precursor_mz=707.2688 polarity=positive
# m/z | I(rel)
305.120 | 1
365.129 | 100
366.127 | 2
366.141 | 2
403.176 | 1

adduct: [2M+Na]+
neutral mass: 342.1391
formula: C16H20F2N2O4
instrument: Bruker timsTOF Pro 2
collision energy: 20 eV
ccs: 254.6
